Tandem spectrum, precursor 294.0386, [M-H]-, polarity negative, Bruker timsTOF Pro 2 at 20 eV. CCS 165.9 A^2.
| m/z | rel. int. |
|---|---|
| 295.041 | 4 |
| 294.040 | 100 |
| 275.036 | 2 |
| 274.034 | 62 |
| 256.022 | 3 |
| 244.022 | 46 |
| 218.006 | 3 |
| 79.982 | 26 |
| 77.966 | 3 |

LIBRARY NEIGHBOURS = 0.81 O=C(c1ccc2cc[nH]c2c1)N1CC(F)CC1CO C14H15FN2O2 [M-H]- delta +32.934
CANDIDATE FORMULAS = C9H14FN3O3S2 (-0.6 ppm), C9H11F6NOS (-2.3 ppm), C8H13N3O7S (-5.2 ppm); 58 CHNOPSFCl formulas within 10 ppm
FORMULA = C9H14FN3O3S2
SMILES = Cc1nc(N2CC(F)CC2CO)sc1S(N)(=O)=O
